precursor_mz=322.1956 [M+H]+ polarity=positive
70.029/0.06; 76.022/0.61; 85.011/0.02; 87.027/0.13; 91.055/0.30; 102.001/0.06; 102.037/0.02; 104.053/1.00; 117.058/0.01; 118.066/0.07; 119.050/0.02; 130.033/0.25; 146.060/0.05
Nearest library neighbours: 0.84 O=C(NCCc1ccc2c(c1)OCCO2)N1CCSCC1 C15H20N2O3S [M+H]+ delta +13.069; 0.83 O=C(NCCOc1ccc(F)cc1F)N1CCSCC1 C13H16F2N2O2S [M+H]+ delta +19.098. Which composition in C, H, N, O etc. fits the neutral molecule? C17H27N3OS. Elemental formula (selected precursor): C17H28N3OS+. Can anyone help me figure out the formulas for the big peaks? 130.033 C5H8NOS+; 104.053 C4H10NS+; 91.055 C7H7+; 87.027 C4H7S+; 76.022 C2H6NS+. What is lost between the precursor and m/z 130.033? C12H20N2. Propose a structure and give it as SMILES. CCN(CC)Cc1ccc(CNC(=O)N2CCSCC2)cc1. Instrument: Bruker timsTOF Pro 2. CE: 60 eV. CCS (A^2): 184.2.
